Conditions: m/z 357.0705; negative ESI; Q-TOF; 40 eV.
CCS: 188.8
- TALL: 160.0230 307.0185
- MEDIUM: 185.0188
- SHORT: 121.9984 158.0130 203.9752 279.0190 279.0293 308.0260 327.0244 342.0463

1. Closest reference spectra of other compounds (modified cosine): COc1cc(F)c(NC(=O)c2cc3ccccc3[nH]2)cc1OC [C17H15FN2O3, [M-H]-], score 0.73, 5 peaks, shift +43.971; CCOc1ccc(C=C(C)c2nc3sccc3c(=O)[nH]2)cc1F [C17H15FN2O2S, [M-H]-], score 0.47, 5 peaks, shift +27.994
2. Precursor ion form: [M-H]-
3. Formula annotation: C18H15FN2O3S
4. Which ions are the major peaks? 327.0244 C16H8FN2O3S-; 308.0260 C16H8N2O3S-; 307.0185 C16H7N2O3S-; 160.0230 C9H6NS-
5. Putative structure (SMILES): COc1cc(F)c(NC(=O)c2cnc(-c3ccccc3)s2)cc1OC
